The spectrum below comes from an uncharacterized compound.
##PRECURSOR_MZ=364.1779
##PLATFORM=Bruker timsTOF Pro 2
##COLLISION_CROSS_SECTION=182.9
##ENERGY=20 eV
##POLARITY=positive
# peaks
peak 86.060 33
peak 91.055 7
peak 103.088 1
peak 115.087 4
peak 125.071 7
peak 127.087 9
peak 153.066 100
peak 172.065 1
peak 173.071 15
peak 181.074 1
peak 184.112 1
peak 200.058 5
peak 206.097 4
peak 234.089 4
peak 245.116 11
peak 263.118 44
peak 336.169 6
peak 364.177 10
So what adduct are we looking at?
[M+H]+
Neutral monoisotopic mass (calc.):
363.1695
Which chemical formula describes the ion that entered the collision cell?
C20H22N5O2+
Any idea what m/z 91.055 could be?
C7H7+
Give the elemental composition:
C20H21N5O2
Functional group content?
amide; benzene ring
Chemical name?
N-(2-benzylphenyl)-1-[(dimethylcarbamoyl)methyl]-1H-1,2,3-triazole-4-carboxamide
Any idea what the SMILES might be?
CN(C)C(=O)Cn1cc(C(=O)Nc2ccccc2Cc2ccccc2)nn1
